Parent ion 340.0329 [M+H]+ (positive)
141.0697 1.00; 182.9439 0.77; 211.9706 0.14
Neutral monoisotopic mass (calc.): 339.0259
Which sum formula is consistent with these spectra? C18H14BrNO
Precursor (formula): C18H15BrNO+
Candidate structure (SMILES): O=C(NCc1cccc2ccccc12)c1ccccc1Br
Which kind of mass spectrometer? Orbitrap ID-X
Collision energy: NCE 20%
